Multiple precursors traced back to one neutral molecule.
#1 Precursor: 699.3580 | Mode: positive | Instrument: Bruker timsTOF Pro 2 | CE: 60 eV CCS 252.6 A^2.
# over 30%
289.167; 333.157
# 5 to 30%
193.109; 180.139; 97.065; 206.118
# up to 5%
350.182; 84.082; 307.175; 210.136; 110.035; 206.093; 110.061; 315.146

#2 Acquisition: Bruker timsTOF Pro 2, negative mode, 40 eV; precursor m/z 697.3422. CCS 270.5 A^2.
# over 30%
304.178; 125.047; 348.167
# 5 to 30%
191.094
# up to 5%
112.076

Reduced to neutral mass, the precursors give 349.1754 from 699.3580 as [2M+H]+; 349.1747 from 697.3422 as [2M-H]-.
formula	C16H23N5O4
fragments	from the [2M+H]+ precursor, 289.167 C15H21N4O2+, 206.118 C12H16NO2+, 193.109 C9H13N4O+, 180.139 C11H18NO+, 97.065 C6H9O+
name	1-[4-(5-amino-4-carbamoyl-1H-imidazol-1-yl)piperidine-1-carbonyl]-2,2-dimethylcyclopropane-1-carboxylic acid
smiles	C(=O)(O)C1(C(=O)N2CCC(n3cnc(C(N)=O)c3N)CC2)CC1(C)C
